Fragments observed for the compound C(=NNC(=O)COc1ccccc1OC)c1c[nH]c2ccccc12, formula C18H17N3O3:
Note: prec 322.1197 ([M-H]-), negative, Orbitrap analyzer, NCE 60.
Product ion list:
strong (>30%): 108.0210 141.0451 [C9H5N2-] 146.0604
medium (5-30%): 107.0370 123.0445 [C7H7O2-] 142.0655
weak (<5%): 41.9980 [CNO-] 116.0500 [C8H6N-] 128.0498 [C9H6N-] 143.0606 [C9H7N2-] 157.0639 [C9H7N3-]
